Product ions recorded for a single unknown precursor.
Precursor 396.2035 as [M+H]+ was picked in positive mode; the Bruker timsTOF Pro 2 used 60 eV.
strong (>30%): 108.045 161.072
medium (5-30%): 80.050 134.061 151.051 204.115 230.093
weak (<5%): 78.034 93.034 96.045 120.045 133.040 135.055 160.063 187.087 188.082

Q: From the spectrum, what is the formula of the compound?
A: C21H25N5O3
Q: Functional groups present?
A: aniline nitrogen; urea; benzene ring; pyridine; piperazine
Q: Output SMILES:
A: CCCOc1ccc(CNC(=O)N2CCN(c3nc4ccccc4o3)CC2)cn1
